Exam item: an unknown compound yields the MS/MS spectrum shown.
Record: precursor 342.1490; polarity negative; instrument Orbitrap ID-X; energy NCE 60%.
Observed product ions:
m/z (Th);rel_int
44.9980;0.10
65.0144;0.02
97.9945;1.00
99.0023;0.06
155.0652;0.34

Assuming [M+HCOO]-, subtracting the adduct gives 342.1490 - 44.9982 = 297.1508 Da for the neutral.
11 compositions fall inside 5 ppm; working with C14H23N3O2S (-1.0 ppm; RDBE 5).
Can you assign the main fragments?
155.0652 C7H11N2S-, loss of C8H13NO4
99.0023 C3H3N2S-, loss of C12H21NO4
97.9945 C3H2N2S-, loss of C12H22NO4
Which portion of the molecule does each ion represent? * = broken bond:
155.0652 *Nc1ncc(C(C)(C)C)s1
99.0023 *Nc1ncc(*)s1
97.9945 *Nc1ncc(*)s1
Our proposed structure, CC(C)(C)c1cnc(NC(=O)NC2CC(O)C2(C)C)s1, matches the formula C14H23N3O2S.
